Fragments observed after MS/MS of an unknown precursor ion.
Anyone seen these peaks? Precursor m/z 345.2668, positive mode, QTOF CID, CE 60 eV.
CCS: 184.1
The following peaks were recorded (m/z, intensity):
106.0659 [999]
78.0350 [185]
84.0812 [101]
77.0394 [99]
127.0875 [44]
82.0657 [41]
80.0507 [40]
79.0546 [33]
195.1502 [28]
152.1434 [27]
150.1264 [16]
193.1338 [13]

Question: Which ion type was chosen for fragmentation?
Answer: [M+H]+
Question: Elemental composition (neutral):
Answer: C20H32N4O
Question: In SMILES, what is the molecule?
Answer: CCN(C(=O)NC1CCN(C2CCCC2)CC1)C(C)c1cccnc1
